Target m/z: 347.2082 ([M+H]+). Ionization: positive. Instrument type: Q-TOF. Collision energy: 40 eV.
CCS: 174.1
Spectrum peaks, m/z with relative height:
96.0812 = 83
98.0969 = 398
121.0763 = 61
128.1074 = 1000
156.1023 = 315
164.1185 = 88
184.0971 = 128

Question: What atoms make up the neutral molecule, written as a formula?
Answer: C18H26N4O3
Question: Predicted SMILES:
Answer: COC1CCCCN(CC(=O)N2CCN(c3ccccn3)CC2)C1=O
